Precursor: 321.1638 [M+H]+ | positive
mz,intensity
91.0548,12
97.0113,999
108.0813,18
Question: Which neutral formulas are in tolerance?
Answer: C17H21F5 (+0.6 ppm), C17H24N2O2S (+2.1 ppm), C14H22F6O (-3.0 ppm), C15H29O3PS (-3.1 ppm), C14H23ClF2N4 (-4.4 ppm); 36 CHNOPSFCl formulas within 10 ppm
Question: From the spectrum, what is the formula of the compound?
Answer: C17H24N2O2S
Question: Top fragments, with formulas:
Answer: 97.0113 C5H5S+
Question: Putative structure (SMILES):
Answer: C=CCOCC(=O)N(Cc1ccsc1)C1CC12CCNCC2
Question: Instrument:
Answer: Bruker timsTOF Pro 2
Question: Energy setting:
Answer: 60 eV
Question: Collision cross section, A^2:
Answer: 177.5
